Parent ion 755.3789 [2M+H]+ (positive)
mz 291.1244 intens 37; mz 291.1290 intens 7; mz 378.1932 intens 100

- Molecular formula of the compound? C21H23N5O2
- Substructures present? amide; tertiary amine; benzene ring; pyridine; morpholine; pyrazole
- 2D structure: Cc1ccc(CN2CCOCC2)cc1NC(=O)c1cc(-n2cccn2)ccn1
- Can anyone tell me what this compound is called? N-{2-methyl-5-[(morpholin-4-yl)methyl]phenyl}-4-(1H-pyrazol-1-yl)pyridine-2-carboxamide
- Instrument: Bruker timsTOF Pro 2
- CE: 40 eV
- Collision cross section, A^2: 268.9
